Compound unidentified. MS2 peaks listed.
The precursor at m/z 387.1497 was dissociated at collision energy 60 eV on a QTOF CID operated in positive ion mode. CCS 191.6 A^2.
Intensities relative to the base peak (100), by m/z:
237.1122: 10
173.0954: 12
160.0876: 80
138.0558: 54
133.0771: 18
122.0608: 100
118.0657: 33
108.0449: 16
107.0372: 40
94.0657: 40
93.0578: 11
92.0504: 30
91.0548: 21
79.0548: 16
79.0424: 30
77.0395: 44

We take [M+H]+, so the intact neutral weighs 387.1497 - 1.0073 = 386.1424 Da.
How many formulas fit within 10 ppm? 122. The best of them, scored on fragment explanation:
C19H20ClFN6 +0.6 ppm, 100%
C16H20F6N2O2 -1.2 ppm, 100%
C19H22N4O3S +3.0 ppm, 100%
On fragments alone C19H22N4O3S and C19H20ClFN6 are a draw. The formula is C19H22N4O3S (+3.0 ppm, RDBE 11).
Subformula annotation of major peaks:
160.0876 C9H10N3+, loss of C10H13NO3S
122.0608 C7H8NO+, loss of C12H15N3O2S
94.0657 C6H8N+, loss of C13H15N3O3S
92.0504 C6H6N+, loss of C13H17N3O3S
77.0395 C6H5+, loss of C13H18N4O3S; phenyl
What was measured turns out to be CCCn1c(-c2cccc(C)c2)nnc1S(=O)(=O)Cc1cccc(OC)n1, i.e. C19H22N4O3S.
